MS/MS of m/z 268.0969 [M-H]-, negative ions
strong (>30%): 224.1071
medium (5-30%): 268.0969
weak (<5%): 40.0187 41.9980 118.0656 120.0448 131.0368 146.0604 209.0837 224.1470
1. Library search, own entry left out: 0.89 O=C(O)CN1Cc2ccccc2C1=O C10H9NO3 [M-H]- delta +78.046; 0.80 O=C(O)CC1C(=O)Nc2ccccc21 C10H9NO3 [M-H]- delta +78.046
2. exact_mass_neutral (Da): 269.1052
3. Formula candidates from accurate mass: C11H16ClN5O (-0.6 ppm), C9H12FN7O2 (+2.0 ppm), C14H17F2NS (-3.0 ppm), C9H20FN3OS2 (+3.7 ppm), C16H15NO3 (-3.8 ppm); 12 CHNOPSFCl formulas within 5 ppm
4. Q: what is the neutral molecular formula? C16H15NO3
5. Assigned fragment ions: 224.1071 C15H14NO-, 209.0837 C14H11NO-, 146.0604 C9H8NO-, 118.0656 C8H8N-
6. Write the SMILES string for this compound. CC(NC(=O)c1ccccc1C(=O)O)c1ccccc1
7. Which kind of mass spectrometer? Orbitrap ID-X
8. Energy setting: stepped or merged NCE 20/30/60
